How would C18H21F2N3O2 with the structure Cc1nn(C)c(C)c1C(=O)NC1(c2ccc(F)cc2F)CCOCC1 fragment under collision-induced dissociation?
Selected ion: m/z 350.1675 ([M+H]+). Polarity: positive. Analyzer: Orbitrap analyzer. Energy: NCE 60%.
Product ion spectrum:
{[111.0917,100] [C6H11N2+] / [137.0710,43] [C7H9N2O+] / [127.0354,17] [C7H5F2+] / [70.0651,13] [C4H8N+] / [154.0976,12] [C7H12N3O+] / [167.0670,4] [C10H9F2+] / [153.0511,4] [C9H7F2+] / [141.0512,4] [C8H7F2+]}
